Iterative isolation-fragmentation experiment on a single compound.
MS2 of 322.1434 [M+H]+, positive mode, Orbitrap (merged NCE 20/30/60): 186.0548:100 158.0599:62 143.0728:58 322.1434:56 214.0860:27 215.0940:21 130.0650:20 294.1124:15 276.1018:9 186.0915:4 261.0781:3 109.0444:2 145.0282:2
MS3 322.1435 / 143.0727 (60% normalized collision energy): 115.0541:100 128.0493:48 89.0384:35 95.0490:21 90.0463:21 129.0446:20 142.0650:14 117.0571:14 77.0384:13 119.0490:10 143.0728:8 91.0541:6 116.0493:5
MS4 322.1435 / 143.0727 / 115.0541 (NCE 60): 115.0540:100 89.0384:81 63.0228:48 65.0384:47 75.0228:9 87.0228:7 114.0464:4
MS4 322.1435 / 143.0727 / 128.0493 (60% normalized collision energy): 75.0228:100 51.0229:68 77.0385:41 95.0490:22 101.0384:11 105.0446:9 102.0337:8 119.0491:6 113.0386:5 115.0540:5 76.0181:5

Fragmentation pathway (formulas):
C20H20NO3+, minus C10H11O3 gives C10H9N+, minus CH2N gives C9H7+
C20H20NO3+, minus C10H11O3 gives C10H9N+, minus CH3 gives C9H6N+
Q: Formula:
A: C20H19NO3
Q: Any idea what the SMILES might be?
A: c1(OCc2nc3ccccc3cc2C(=O)OCC)ccccc1C
Q: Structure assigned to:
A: ethyl 2-[(2-methylphenoxy)methyl]quinoline-3-carboxylate
